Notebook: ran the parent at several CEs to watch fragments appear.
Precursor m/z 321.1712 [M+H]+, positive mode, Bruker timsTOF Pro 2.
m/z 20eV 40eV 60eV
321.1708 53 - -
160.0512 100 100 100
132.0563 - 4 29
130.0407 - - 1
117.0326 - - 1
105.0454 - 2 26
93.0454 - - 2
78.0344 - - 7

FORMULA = C19H20N4O
SMILES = Cc1ccn2ncc(C(=O)N3CCC(c4ccccc4C)C3)c2n1
